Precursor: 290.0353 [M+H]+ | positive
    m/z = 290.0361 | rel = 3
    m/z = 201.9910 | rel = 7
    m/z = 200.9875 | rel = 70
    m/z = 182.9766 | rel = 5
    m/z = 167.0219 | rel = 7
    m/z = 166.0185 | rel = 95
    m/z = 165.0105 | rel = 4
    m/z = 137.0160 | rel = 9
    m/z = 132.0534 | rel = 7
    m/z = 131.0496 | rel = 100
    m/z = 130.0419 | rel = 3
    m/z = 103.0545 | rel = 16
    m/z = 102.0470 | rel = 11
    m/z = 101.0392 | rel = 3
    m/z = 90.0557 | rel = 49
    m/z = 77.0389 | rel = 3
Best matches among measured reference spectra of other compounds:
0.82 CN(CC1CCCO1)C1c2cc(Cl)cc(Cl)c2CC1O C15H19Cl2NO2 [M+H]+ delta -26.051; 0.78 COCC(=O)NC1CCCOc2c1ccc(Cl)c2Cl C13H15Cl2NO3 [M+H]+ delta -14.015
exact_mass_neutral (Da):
289.0272
Candidate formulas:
C10H12ClN3O3S (-2.7 ppm), C12H13Cl2NO3 (+2.7 ppm), C7H15NO7S2 (-3.4 ppm), C6H14Cl2N5O2P (+6.3 ppm), C8H8F5N3OS (-9.7 ppm); 52 CHNOPSFCl formulas within 10 ppm
Composition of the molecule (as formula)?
C12H13Cl2NO3
Anyone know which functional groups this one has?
carboxylic acid; alcohol; tertiary amine; benzene ring; aryl chloride
Inferred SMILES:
C1(N(C)CC(=O)O)c2cc(Cl)cc(Cl)c2CC1O
Which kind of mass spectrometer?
Bruker timsTOF Pro 2
CE:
20/40/60 eV combined
Collision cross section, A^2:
163.4
